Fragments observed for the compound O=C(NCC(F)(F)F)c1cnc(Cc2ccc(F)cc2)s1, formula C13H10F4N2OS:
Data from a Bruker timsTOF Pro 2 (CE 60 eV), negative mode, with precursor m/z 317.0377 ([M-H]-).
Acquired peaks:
76.0009[1.00] "C2F2N-", 103.9952[0.68] "C3F2NO-", 134.0414[0.34], 151.0041[0.03]
